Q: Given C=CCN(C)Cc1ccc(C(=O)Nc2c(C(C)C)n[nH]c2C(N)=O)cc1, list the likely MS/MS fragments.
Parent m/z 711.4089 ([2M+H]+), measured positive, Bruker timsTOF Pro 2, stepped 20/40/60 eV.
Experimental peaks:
big peaks, above 30% of base peak: 339.1833,356.2092
mid-size peaks, 5-30%: 150.0665,167.0934,188.1077,268.1088,285.1333
small peaks, below 5%: 257.1397
